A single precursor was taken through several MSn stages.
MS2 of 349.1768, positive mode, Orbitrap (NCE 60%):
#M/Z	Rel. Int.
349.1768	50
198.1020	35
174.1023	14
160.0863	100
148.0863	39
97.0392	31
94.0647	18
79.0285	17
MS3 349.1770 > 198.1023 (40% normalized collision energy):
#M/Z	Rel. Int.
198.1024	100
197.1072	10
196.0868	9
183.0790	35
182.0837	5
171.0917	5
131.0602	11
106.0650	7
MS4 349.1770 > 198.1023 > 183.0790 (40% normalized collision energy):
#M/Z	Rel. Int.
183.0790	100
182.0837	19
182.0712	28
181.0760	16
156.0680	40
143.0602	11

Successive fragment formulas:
C19H21N6O+ -(C7H9N3O)-> C12H12N3+ -(CH3)-> C11H9N3+
Q: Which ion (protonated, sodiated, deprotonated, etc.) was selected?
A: [M+H]+
Q: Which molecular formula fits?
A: C19H20N6O
Q: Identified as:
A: 1-methyl-2-[5-(pyrazine-2-carbonyl)-octahydropyrrolo[3,4-c]pyrrol-2-yl]-1H-1,3-benzodiazole
Q: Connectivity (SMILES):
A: Cn1c(N2CC3CN(C(=O)c4cnccn4)CC3C2)nc2ccccc21
